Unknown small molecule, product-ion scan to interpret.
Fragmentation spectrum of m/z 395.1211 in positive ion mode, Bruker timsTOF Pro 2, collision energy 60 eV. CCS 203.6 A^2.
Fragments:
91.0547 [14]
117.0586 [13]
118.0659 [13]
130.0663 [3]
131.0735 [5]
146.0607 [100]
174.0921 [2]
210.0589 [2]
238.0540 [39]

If [M+H]+ is correct, the neutral compound is 395.1211 - 1.0073 = 394.1138 Da.
Formula: C17H22N4O3S2, +1.2 ppm, RDBE 9 (one of 183 candidates at 10 ppm).
Annotated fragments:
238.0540 C11H12NO3S+, loss of C6H11N3S
146.0607 C9H8NO+, loss of C8H15N3O2S2
118.0659 C8H8N+, loss of C9H15N3O3S2
117.0586 C8H7N+, loss of C9H16N3O3S2
91.0547 C7H7+, loss of C10H16N4O3S2
Product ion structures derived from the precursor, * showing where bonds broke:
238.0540 *C(=O)c1ccc(N2CCCS2(=O)=O)cc1C
91.0547 *c1ccc(*)c(C)c1
ID: Cc1cc(N2CCCS2(=O)=O)ccc1C(=O)Nc1nnc(C(C)(C)C)s1  FORMULA: C17H22N4O3S2
